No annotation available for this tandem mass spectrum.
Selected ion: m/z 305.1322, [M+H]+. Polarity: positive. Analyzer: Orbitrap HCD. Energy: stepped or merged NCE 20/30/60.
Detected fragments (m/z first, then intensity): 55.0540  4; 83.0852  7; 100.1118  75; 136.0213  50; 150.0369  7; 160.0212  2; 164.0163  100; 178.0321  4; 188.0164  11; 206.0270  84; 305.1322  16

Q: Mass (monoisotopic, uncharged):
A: 304.1245
Q: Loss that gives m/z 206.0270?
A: C6H13N
Q: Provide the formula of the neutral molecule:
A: C16H20N2O2S
Q: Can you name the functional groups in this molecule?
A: amide; lactam; thioether; benzene ring
Q: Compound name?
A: N-cyclohexyl-2-(3-oxo-3,4-dihydro-2H-1,4-benzothiazin-2-yl)acetamide
Q: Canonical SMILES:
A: O=C(CC1Sc2ccccc2NC1=O)NC1CCCCC1
